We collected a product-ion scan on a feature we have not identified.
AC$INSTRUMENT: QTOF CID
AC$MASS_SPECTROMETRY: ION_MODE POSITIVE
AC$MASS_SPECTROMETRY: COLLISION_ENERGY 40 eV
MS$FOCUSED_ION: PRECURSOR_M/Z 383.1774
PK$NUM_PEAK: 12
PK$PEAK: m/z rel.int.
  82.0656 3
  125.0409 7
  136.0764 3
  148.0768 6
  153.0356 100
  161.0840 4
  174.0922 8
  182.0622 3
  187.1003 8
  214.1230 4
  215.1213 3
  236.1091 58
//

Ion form [M+H]+; neutral M computed as 383.1774 - 1.0073 = 382.1701.
At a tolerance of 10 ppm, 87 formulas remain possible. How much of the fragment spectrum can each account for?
C19H24F2N2O4 -0.8 ppm, 100%
C22H23FN2O3 +2.2 ppm, 100%
C18H22N8S +3.4 ppm, 100%
Explained-intensity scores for C22H23FN2O3 and C18H22N8S are indistinguishable; the molecular formula is C22H23FN2O3 (+2.2 ppm, RDBE 12).
My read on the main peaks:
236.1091 C13H15FNO2+, loss of C9H9NO
214.1230 C14H16NO+, loss of C8H8FNO2
161.0840 C10H11NO+, loss of C12H13FNO2
153.0356 C8H6FO2+, loss of C14H18N2O
125.0409 C7H6FO+, loss of C15H18N2O2
82.0656 C5H8N+, loss of C17H16FNO3
Pieces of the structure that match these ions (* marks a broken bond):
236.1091 *C1CCN(Cc2ccc(C(=O)O)cc2F)CC1
214.1230 *CCC(CC*)c1c[nH]c2ccc(OC)cc12
161.0840 *C(*)c1c[nH]c2ccc(OC)cc12
153.0356 *Cc1ccc(C(=O)O)cc1F
Note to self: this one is c1c(OC)ccc2[nH]cc(C3CCN(Cc4ccc(C(=O)O)cc4F)CC3)c12, C22H23FN2O3.
